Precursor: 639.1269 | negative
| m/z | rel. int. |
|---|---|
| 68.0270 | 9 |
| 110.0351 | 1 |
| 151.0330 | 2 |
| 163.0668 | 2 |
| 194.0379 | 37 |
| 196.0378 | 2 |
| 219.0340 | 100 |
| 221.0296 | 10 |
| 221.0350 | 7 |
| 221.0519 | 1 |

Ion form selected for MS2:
[2M-H]-
Write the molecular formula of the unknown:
C14H13ClN4O3
Annotate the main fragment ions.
194.0379 C10H9ClNO-, 68.0270 C2H2N3-
Tentative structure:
c1ccc(C2CC2C(=O)Nc2ncn(CC(=O)O)n2)c(Cl)c1
Instrument:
Bruker timsTOF Pro 2
Energy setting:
60 eV
CCS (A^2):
234.6
